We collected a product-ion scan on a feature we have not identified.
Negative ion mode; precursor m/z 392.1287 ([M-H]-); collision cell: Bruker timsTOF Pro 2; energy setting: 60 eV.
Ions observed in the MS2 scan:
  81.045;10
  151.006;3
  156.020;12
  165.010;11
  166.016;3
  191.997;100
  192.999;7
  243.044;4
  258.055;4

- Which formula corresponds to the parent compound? C21H20ClN5O
- Proposed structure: CCn1nc(C)cc1C(=O)Nc1nc2cccc(Cl)c2n1Cc1ccccc1
